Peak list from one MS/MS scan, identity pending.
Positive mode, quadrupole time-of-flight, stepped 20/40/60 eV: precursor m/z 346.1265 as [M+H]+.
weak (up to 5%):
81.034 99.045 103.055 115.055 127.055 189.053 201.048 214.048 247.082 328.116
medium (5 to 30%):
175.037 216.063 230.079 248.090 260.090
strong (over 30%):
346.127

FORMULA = C16H18F3NO4
SMILES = O=C(O)C1(CN2CCOC(c3cccc(OC(F)(F)F)c3)C2)CC1
